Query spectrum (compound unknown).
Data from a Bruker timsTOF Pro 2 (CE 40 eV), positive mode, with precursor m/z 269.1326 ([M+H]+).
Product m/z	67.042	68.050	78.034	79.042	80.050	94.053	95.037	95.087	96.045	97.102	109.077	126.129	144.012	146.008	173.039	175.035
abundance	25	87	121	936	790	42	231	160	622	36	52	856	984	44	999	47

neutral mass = 268.1245
precursor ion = C13H21N2O2S+
formula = C13H20N2O2S
rdbe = 5
groups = sulfonamide, pyridine
smiles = CC1CCC(N(C)S(=O)(=O)c2cccnc2)CC1
name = N-methyl-N-(4-methylcyclohexyl)pyridine-3-sulfonamide
